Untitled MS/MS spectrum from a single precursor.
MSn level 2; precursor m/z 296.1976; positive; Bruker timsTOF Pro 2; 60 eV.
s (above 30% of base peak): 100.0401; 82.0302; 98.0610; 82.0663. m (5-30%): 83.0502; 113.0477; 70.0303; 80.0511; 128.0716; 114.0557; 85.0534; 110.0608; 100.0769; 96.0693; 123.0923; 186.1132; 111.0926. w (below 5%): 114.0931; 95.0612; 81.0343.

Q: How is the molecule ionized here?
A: [M+H]+
Q: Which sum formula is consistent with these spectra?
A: C15H25N3O3
Q: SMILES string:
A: COC1CC(CO)N(C(=O)CCn2ccnc2C(C)C)C1
